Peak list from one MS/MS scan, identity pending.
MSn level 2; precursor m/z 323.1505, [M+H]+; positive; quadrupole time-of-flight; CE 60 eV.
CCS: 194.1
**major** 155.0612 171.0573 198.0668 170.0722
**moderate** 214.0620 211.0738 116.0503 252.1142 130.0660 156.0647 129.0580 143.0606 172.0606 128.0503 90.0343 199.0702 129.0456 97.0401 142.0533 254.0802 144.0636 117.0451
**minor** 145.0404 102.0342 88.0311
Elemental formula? C18H18N4O2. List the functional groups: benzene ring; pyrimidine. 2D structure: c1cnc(Oc2ccc(-c3noc(CCC4CCC4)n3)cc2)nc1. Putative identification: 2-{4-[5-(2-cyclobutylethyl)-1,2,4-oxadiazol-3-yl]phenoxy}pyrimidine.
